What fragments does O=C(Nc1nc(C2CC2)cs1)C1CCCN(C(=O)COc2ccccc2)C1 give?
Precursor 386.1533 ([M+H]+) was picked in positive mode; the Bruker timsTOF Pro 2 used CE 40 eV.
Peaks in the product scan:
strong (>30%): 141.049 [C6H9N2S+] 152.071 [C8H10NO2+]
medium (5-30%): 77.039 [C6H5+] 84.081 [C5H10N+] 94.066 [C6H8N+] 96.082 [C6H10N+] 107.050 [C7H7O+] 113.017 [C4H5N2S+] 124.077 [C7H10NO+] 153.049 [C7H9N2S+] 190.123 [C12H16NO+] 218.119 [C13H16NO2+] 246.114 [C14H16NO3+]
weak (<5%): 79.055 [C6H7+] 82.066 [C5H8N+] 83.074 [C5H9N+] 99.027 112.077 [C6H10NO+] 164.070 [C9H10NO2+] 167.028 [C7H7N2OS+]
CCS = 183.4
